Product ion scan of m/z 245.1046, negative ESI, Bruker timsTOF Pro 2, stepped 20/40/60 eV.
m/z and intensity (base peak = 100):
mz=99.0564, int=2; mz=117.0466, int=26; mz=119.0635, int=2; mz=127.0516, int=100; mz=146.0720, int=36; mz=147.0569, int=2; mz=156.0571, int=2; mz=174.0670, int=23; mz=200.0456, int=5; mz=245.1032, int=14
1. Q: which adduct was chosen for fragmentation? [M-H]-
2. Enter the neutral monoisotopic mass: 246.1117
3. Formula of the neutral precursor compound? C12H14N4O2
4. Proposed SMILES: CCNC(=O)CNC(=O)c1ccc(C#N)c(C)n1
